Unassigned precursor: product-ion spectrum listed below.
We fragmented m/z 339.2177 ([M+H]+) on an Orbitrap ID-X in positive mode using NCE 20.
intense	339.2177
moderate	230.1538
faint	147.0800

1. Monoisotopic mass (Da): 338.2107
2. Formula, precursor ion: C20H27N4O+
3. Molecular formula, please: C20H26N4O
4. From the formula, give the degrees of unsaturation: 10
5. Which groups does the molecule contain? amide; benzene ring; pyrrolidine; pyrimidine
6. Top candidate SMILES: C(CC(=O)Nc1c(C)nc(N2CCCC2)nc1C)Cc1ccccc1
